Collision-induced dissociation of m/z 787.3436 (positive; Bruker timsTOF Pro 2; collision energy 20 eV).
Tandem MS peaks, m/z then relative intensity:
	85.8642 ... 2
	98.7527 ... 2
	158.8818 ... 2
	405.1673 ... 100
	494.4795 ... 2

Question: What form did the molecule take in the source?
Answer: [2M+Na]+
Question: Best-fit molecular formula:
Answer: C19H22N6O3
